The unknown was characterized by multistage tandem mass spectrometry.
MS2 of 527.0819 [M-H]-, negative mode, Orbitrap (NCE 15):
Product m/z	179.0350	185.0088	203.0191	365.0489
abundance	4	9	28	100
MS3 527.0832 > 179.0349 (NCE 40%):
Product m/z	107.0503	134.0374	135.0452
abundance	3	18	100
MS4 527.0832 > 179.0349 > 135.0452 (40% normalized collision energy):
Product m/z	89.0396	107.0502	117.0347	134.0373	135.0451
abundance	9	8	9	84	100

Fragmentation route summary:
C25H19O13- -(C16H12O9)-> C9H7O4- -(CO2)-> C8H7O2-
{"formula": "C25H20O13", "smiles": "O=C(C=Cc1ccc(O)c(O)c1)OC1C=C(C(=O)O)OC(C(=O)O)C1OC(=O)C=Cc1ccc(O)c(O)c1", "name": "(2S,3R,4R)-3,4-bis[[(E)-3-(3,4-dihydroxyphenyl)prop-2-enoyl]oxy]-3,4-dihydro-2H-pyran-2,6-dicarboxylic acid"}
